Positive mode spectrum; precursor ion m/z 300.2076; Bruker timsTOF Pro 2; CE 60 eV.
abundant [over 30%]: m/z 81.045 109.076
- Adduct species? [M+H]+
- Neutral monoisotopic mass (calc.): 299.1998
- Neutral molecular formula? C18H25N3O
- Functional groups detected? secondary amine; benzene ring; pyrazole
- Compound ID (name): N-[(1-ethyl-1H-pyrazol-4-yl)methyl]-2-(4-methylphenyl)oxan-3-amine
- Structure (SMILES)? c1cc(C2OCCCC2NCc2cnn(CC)c2)ccc1C
